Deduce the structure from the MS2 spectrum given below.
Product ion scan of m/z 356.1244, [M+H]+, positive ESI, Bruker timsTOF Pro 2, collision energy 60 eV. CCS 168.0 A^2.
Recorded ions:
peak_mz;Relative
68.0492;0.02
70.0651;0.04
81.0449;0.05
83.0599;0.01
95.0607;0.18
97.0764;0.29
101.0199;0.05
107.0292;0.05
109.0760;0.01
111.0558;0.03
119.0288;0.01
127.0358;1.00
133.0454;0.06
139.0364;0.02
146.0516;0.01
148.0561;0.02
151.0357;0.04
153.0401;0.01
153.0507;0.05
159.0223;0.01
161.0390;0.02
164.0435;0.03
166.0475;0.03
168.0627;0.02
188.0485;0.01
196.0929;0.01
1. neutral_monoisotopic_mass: 355.1166
2. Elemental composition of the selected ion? C16H20F2N3O2S+
3. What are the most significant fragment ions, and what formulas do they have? 153.0507 C9H7F2+, 151.0357 C9H5F2+, 127.0358 C7H5F2+, 107.0292 C7H4F+, 97.0764 C5H9N2+, 95.0607 C5H7N2+, 81.0449 C4H5N2+, 70.0651 C4H8N+
4. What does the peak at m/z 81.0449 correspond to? C4H5N2+
5. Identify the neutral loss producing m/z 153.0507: C7H13N3O2S
6. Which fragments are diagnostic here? 70.0651 = pyrrolinium (proline/pyrrolidine immonium)
7. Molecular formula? C16H19F2N3O2S
8. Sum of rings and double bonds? 8
9. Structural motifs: sulfonamide, benzene ring, pyrrolidine, pyrazole, aryl fluoride
10. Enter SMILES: Cc1cnn(C)c1S(=O)(=O)N1CCCC1Cc1cc(F)ccc1F
